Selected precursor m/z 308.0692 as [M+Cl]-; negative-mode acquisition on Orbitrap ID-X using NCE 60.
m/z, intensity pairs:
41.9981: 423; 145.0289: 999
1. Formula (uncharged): C15H15NO4
2. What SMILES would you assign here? O=C(NCC1(O)CCC1)c1cc(=O)c2ccccc2o1
